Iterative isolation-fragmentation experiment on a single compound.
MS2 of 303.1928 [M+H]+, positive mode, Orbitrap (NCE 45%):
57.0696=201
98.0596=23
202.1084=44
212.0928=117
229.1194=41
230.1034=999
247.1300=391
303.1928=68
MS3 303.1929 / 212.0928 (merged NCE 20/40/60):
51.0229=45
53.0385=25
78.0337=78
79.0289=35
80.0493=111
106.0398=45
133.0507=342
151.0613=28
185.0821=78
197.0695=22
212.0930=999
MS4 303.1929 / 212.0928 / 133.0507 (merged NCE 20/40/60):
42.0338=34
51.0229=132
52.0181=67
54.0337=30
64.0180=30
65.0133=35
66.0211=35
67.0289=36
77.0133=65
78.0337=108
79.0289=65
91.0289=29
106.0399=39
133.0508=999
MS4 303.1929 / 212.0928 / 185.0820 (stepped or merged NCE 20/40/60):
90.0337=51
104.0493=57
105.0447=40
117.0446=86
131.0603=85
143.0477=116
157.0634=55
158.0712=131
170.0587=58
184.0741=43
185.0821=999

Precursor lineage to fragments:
C15H23N6O+, minus C4H13NO gives C11H10N5+, minus C5H5N gives C6H5N4+
C15H23N6O+, minus C4H13NO gives C11H10N5+, minus CHN gives C10H9N4+
1. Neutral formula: C15H22N6O
2. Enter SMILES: Cn1ncc2c(N3CCC(C(=O)NC(C)(C)C)C3)ncnc21
3. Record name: N-tert-butyl-1-{1-methyl-1H-pyrazolo[3,4-d]pyrimidin-4-yl}pyrrolidine-3-carboxamide
